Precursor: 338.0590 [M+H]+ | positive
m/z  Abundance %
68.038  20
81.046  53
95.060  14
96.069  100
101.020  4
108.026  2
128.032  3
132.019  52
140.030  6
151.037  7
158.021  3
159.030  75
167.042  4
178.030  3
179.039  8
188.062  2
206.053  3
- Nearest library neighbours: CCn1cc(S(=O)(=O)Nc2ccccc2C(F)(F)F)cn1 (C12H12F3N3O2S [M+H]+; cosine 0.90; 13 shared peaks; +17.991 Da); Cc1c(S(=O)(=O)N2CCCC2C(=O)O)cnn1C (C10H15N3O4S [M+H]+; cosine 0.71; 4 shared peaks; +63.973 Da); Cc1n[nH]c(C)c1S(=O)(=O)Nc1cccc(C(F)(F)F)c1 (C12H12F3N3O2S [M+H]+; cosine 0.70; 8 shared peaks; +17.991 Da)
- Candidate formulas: C15H13FNO5P (+0.6 ppm), C9H13ClFN7O2S (-2.0 ppm), C12H11F4N3O2S (+2.7 ppm), C11H13F2N3O5S (-7.9 ppm), C11H9FN7O3P (+8.5 ppm); 102 CHNOPSFCl formulas within 10 ppm
- Based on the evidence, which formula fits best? C12H11F4N3O2S
- For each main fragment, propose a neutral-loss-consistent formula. 140.030 C7H4F2N+, 96.069 C5H8N2+, 95.060 C5H7N2+, 68.038 C3H4N2+
- Give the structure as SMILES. CCn1cc(S(=O)(=O)Nc2ccc(F)cc2C(F)(F)F)cn1
- MS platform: Bruker timsTOF Pro 2
- Energy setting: 60 eV
- Collision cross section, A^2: 167.4
